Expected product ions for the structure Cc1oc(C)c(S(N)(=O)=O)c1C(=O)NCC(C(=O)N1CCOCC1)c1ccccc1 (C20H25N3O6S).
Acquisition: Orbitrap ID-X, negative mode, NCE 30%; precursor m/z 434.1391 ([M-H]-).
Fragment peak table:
[41.9981] 4, [79.9807] 5, [91.0548] 2, [135.0446] 3, [174.0224] 12, [202.0173] 3, [204.1022] 8, [217.0280] 100
